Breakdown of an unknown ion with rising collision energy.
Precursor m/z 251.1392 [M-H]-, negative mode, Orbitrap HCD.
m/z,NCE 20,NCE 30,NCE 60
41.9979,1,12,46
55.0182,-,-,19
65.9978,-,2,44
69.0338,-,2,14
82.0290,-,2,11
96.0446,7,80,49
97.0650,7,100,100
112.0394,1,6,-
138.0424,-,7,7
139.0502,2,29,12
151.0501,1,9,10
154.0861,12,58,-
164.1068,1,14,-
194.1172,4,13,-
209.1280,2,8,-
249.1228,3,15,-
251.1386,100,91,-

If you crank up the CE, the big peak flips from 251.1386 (C13H19N2O3-) to 97.0650 (C6H9O-).
1. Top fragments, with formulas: 154.0861 C8H12NO2-; 139.0502 C6H7N2O2-; 97.0650 C6H9O-; 96.0446 C5H6NO-; 82.0290 C4H4NO-; 69.0338 C4H5O-; 55.0182 C3H3O-; 41.9979 CNO-
2. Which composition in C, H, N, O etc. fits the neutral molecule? C13H20N2O3
3. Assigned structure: Cc1noc(C)c1C(=O)NCC1(CO)CCCC1
